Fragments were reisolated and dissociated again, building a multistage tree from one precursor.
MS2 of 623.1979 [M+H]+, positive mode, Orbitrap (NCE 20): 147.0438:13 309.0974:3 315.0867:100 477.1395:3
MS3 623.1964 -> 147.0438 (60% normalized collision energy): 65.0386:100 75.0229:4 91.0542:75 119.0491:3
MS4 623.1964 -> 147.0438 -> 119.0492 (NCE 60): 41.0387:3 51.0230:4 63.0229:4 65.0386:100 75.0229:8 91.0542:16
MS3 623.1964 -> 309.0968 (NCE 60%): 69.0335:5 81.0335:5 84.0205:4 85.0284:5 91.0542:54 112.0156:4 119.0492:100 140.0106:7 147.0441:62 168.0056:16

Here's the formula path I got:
C29H35O15+ -(C20H28O13)-> C9H7O2+ -(CO)-> C8H7O+
C29H35O15+ -(C14H18O8)-> C15H17O7+
Formula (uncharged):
C29H34O15
Structure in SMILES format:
COc1ccc(-c2cc(=O)c3c(O)c(OC)c(OC4OC(CO)C(O)C(O)C4OC4OC(C)C(O)C(O)C4O)cc3o2)cc1
